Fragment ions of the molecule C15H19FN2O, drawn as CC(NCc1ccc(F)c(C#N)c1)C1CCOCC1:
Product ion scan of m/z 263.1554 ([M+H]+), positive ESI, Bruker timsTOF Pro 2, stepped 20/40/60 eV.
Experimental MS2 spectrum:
mass/charge    I              Annotation
--------------------------------------------
67.054         13             C5H7+
69.070         18             C5H9+
71.049         8              C4H7O+
79.054         2              C6H7+
83.085         9              C6H11+
93.070         5              C7H9+
95.086         73             C7H11+
107.030        25             C7H4F+
108.025        4
113.097        63             C7H13O+
114.035        3
134.041        100            C8H5FN+
151.067        27             C8H8FN2+
263.156        47             C15H20FN2O+
Ion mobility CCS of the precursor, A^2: 164.2
